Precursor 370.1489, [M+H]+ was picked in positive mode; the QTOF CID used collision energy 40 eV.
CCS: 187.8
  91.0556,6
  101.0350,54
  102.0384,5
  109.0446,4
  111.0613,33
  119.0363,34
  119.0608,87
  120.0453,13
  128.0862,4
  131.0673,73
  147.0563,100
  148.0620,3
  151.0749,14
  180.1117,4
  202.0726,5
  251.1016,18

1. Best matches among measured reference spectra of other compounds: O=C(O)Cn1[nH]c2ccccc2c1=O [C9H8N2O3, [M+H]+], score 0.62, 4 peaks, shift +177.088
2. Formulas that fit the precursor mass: C16H18F3N5O2 (+1.0 ppm), C14H23N7OS2 (+2.9 ppm), C15H23ClF3N3O2 (-4.0 ppm), C21H18F3N3 (-9.9 ppm); 76 CHNOPSFCl formulas within 10 ppm
3. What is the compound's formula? C16H18F3N5O2
4. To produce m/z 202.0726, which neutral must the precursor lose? C7H11F3O
5. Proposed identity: 2-(5-oxo-4-phenyl-4,5-dihydro-1H-1,2,3,4-tetrazol-1-yl)-N-[4-(trifluoromethyl)cyclohexyl]acetamide
6. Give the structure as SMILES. O=C(Cn1nnn(-c2ccccc2)c1=O)NC1CCC(C(F)(F)F)CC1
